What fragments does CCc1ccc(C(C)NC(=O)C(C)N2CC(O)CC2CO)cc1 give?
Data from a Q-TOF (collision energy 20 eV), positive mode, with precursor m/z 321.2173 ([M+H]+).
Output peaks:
ProductMz  relative abundance [%]
133.1019  45
144.1026  100
189.1239  21
321.2178  80
